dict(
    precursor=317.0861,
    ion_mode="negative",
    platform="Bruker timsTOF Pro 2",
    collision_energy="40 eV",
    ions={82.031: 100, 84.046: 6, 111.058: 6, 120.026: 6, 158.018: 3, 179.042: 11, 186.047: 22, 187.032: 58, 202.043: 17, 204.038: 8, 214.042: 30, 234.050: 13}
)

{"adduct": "[M-H]-", "formula": "C15H12F2N4O2", "groups": "amide, benzene ring, pyrazole, aryl fluoride", "smiles": "Cc1cc(CNC(=O)c2c[nH]nc2-c2c(F)cccc2F)no1"}
